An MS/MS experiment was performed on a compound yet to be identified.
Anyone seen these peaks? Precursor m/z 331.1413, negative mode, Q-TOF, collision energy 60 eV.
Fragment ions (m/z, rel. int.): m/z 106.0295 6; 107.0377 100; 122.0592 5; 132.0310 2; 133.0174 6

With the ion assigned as [M-H]-, the free molecule has mass 331.1413 + 1.0073 = 332.1486.
Neutral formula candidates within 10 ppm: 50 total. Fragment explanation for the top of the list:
C16H20N4O4 +0.4 ppm, 100%
C13H21FN4O5 -3.1 ppm, 100%
C10H21N8O3P +3.5 ppm, 100%
C14H25N2O5P -4.6 ppm, 100%
Rather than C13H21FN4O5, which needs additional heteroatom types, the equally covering C16H20N4O4 is selected (+0.4 ppm, RDBE 9).
Annotated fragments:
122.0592 C7H8NO-, loss of C9H11N3O3
106.0295 C6H4NO-, loss of C10H15N3O3
Structural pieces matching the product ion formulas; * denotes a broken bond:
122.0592 *Cc1ccnc(OC)c1
106.0295 *c1ccnc(OC)c1
Hit: 2-(2-methoxypyridin-4-yl)-N-[(3S,4S)-4-[(1-methyl-1H-pyrazol-4-yl)oxy]oxolan-3-yl]acetamide, C16H20N4O4, COc1cc(CC(=O)NC2COCC2Oc2cnn(C)c2)ccn1
